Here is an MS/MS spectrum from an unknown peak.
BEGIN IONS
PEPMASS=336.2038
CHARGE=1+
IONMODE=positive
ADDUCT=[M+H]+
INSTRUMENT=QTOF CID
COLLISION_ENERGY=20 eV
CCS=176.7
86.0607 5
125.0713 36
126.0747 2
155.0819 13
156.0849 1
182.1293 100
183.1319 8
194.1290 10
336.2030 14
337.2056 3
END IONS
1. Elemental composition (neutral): C16H25N5O3
2. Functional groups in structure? methoxy; secondary amine; tertiary amine; morpholine; pyrazole
3. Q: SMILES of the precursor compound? COCc1cc(CNCC2OCCN(C)C2c2ccnn2C)no1
